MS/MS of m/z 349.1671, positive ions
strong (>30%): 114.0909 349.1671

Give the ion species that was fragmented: [M+H]+. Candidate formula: C17H21FN4O3. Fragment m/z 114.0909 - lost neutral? C11H10FN3O2. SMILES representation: COc1ccc(F)cc1C(=O)Nc1cnn(CCN2CCOCC2)c1. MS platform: Orbitrap ID-X. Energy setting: 20% (normalized).
